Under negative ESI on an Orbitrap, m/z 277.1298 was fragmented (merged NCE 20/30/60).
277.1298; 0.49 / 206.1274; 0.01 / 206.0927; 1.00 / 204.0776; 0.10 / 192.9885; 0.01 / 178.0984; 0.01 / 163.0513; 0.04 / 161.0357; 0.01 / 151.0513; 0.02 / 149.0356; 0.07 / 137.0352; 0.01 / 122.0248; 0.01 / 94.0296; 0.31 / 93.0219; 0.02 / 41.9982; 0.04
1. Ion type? [M-H]-
2. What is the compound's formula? C13H18N4O3
3. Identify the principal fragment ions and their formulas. 206.0927 C10H12N3O2-, 204.0776 C10H10N3O2-, 163.0513 C8H7N2O2-, 149.0356 C7H5N2O2-, 94.0296 C5H4NO-
4. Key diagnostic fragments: 41.9982 = cyanate
5. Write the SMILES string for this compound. CCNC(=O)N1CCN(C(=O)c2cncc(O)c2)CC1
